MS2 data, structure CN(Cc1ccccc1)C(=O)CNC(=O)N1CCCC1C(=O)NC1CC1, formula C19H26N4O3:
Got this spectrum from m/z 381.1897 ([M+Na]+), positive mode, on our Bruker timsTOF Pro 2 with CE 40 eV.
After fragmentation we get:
large (>30%) | 177.100 [C8H14N2NaO+]; 381.190 [C19H26N4NaO3+]; 227.080 [C11H12N2NaO2+]
medium (5-30%) | 232.106 [C10H15N3NaO2+]
small (<5%) | 363.174
